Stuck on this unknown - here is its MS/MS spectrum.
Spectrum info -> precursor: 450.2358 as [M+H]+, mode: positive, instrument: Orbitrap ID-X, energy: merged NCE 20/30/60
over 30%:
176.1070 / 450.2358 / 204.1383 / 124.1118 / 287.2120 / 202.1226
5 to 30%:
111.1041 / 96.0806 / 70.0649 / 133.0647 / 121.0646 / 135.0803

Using [M+H]+, the arithmetic 450.2358 - 1.0073 gives 449.2285 Da for M.
Of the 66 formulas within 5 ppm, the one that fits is C24H30F3N3O2 (-1.1 ppm, RDBE 10).
Fragment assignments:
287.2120 C18H27N2O+, loss of C6H4F3NO
204.1383 C13H18NO+, loss of C11H13F3N2O
202.1226 C13H16NO+, loss of C11H15F3N2O
176.1070 C11H14NO+, loss of C13H17F3N2O
124.1118 C8H14N+, loss of C16H17F3N2O2
111.1041 C7H13N+, loss of C17H18F3N2O2
96.0806 C6H10N+, loss of C18H21F3N2O2
Portions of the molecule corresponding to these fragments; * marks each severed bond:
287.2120 *C1CCN(C2CCN(CCOc3ccccc3)CC2)CC1
204.1383 *C1CCN(CCOc2ccccc2)CC1
202.1226 *C1CCN(CCOc2ccccc2)CC1
111.1041 *CCN1CCC(*)CC1
What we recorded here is 1'-(2-phenoxyethyl)-4-{[5-(trifluoromethyl)pyridin-2-yl]oxy}-1,4'-bipiperidine, with formula C24H30F3N3O2 and SMILES FC(F)(F)c1ccc(OC2CCN(C3CCN(CCOc4ccccc4)CC3)CC2)nc1.
